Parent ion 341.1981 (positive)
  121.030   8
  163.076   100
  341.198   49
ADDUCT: [M+H]+
FORMULA: C19H24N4O2
FRAGMENTS: 163.076 C10H11O2+; 121.030 C7H5O2+
GROUPS: amide; benzene ring; piperidine
SMILES: CCCOc1ccc(C(=O)N2CCC(Nc3cccnn3)CC2)cc1
INSTRUMENT: Bruker timsTOF Pro 2
COLLISION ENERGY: 20 eV
CCS: 187.9
